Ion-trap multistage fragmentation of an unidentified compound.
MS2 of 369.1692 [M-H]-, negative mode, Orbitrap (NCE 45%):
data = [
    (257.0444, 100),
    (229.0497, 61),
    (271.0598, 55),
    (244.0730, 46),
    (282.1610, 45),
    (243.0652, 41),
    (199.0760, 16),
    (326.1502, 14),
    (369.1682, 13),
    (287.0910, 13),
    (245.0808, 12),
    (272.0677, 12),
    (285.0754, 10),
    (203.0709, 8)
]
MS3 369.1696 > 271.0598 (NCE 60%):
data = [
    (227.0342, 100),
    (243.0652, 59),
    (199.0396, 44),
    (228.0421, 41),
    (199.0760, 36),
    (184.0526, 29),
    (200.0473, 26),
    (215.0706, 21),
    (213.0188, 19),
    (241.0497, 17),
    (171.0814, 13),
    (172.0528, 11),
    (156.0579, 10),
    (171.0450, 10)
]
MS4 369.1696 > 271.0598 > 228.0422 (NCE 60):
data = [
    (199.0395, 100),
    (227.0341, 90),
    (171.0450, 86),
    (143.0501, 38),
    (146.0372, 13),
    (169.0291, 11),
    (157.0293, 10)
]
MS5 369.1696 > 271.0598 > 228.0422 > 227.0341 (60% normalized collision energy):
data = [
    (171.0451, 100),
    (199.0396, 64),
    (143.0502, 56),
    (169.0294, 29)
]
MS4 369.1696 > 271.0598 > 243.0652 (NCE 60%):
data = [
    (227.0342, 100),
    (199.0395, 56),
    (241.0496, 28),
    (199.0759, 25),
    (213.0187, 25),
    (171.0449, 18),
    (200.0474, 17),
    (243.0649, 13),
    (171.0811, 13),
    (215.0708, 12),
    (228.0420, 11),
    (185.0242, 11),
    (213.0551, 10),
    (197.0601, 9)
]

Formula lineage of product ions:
C22H25O5- -(C7H14)-> C15H11O5- -(C2H3O)-> C13H8O4- -(H)-> C13H7O4-
C22H25O5- -(C7H14)-> C15H11O5- -(CO)-> C14H11O4-
{"formula": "C22H26O5", "name": "Furaquinocin C", "smiles": "COC1=C(C)C(=O)c2c(cc(O)c3c2OC(C)C3(C)CCC=C(C)C)C1=O"}
